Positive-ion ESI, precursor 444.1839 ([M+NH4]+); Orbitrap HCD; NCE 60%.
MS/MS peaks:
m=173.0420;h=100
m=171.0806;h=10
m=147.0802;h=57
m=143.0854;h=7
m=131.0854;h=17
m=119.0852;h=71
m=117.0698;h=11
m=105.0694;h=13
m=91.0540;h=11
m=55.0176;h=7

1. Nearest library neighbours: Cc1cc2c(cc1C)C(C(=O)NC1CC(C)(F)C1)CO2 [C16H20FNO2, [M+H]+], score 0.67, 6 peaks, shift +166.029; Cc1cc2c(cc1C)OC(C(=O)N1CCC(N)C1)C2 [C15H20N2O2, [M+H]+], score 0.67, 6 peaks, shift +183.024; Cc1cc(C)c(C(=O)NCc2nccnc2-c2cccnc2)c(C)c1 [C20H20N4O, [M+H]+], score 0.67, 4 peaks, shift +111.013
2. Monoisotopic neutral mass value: 426.1501
3. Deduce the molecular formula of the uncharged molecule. C24H26O5S
4. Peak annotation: 173.0420 C11H9S+; 171.0806 C12H11O+; 147.0802 C10H11O+; 131.0854 C10H11+; 119.0852 C9H11+; 117.0698 C9H9+; 105.0694 C8H9+; 91.0540 C7H7+
5. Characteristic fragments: 91.0540 = benzyl/tropylium
6. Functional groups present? alcohol, benzene ring, thiophene
7. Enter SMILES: Cc1ccc(C2OC(CO)C(O)C(O)C2O)cc1Cc1ccc(-c2ccccc2)s1
